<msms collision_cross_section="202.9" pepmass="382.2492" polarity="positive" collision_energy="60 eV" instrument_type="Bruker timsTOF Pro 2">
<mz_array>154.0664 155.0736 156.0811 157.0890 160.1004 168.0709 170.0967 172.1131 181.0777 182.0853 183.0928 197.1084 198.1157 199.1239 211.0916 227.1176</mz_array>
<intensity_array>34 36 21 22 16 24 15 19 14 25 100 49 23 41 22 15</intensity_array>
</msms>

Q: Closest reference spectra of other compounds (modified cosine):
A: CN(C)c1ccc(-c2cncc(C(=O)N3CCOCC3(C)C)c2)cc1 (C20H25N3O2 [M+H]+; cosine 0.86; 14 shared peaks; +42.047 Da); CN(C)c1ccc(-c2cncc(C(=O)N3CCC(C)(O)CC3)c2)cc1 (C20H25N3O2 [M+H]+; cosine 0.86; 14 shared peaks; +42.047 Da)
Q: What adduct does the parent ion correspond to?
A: [M+H]+
Q: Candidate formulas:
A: C23H31N3O2 (+0.8 ppm), C15H35N5O4S (+2.5 ppm), C21H30F3N3 (+7.2 ppm), C15H32FN5O5 (+8.3 ppm), C18H29F2N7 (-8.7 ppm); 33 CHNOPSFCl formulas within 10 ppm
Q: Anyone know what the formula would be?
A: C23H31N3O2
Q: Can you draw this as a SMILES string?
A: CCCOC1CCCN(C(=O)c2cncc(-c3ccc(N(C)C)cc3)c2)CC1
